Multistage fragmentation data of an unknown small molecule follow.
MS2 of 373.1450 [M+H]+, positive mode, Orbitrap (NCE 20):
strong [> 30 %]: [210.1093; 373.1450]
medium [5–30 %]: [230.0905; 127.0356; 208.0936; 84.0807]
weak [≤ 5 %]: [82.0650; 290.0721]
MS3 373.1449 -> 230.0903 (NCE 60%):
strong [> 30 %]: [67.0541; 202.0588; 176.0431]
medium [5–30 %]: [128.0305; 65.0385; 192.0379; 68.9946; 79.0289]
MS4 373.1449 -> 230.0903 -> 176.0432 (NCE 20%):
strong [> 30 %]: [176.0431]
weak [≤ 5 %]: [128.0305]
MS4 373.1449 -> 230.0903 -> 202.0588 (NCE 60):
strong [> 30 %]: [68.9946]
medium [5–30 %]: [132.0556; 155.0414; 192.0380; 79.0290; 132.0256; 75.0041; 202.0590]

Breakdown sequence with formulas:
C17H18F5N4+ -(C7H7F2N)-> C10H11F3N3+ -(C4H6)-> C6H5F3N3+
C17H18F5N4+ -(C7H7F2N)-> C10H11F3N3+ -(C2H4)-> C8H7F3N3+
1. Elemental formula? C17H17F5N4
2. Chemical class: Organoheterocyclic compounds > Piperidines > Benzylpiperidines
3. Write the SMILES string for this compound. C1CN(Cc2ccc(F)c(F)c2)CCC1Nc1ccc(C(F)(F)F)nn1
